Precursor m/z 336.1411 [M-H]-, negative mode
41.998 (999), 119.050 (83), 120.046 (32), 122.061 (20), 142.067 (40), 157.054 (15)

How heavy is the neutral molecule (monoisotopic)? 337.1489. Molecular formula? C18H21F2NO3. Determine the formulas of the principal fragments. 142.067 C7H9FNO-; 119.050 C8H7O-; 41.998 CNO-. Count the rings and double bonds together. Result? 8. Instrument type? Orbitrap ID-X. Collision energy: NCE 60%.
